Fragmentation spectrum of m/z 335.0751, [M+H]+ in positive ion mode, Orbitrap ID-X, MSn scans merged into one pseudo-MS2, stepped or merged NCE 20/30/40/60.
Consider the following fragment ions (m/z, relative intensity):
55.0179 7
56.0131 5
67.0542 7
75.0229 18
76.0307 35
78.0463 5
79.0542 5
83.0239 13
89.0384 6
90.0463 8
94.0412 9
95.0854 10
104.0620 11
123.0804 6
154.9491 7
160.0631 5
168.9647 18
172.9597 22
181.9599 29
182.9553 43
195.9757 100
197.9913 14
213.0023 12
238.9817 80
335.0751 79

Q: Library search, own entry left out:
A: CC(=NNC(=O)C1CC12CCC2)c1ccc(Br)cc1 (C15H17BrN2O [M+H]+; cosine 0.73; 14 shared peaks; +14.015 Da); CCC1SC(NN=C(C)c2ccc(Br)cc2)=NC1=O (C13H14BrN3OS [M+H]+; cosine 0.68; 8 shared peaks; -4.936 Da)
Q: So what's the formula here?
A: C16H19BrN2O
Q: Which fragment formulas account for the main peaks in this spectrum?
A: 238.9817 C9H8BrN2O+; 213.0023 C8H10BrN2+; 197.9913 C8H9BrN+; 195.9757 C8H7BrN+; 181.9599 C7H5BrN+; 83.0239 C3H3N2O+; 76.0307 C6H4+; 75.0229 C6H3+
Q: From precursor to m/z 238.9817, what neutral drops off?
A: C7H12
Q: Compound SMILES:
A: CC(=NNC(=O)C1C2CCCCC21)c1ccc(Br)cc1
Q: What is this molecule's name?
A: N'-[(1E)-1-(4-bromophenyl)ethylidene]bicyclo[4.1.0]heptane-7-carbohydrazide
